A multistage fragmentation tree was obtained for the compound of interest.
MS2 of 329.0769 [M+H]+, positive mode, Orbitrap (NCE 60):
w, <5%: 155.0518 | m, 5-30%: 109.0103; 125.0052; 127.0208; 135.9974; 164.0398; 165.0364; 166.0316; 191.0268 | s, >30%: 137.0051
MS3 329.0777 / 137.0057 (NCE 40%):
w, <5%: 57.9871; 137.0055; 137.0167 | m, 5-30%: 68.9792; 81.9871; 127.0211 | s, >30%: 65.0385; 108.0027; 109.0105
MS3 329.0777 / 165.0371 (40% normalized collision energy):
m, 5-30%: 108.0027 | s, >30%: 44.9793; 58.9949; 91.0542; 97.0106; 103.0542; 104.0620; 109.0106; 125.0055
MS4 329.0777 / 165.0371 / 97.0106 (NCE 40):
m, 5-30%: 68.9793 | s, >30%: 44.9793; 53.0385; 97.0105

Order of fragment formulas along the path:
C17H17N2OS2+, minus C10H12N2S gives C7H5OS+
C17H17N2OS2+, minus C8H8N2S gives C9H9OS+
Q: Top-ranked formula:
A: C17H16N2OS2
Q: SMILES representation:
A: CCSc1cccc(C(=O)Nc2ccc3nc(C)sc3c2)c1
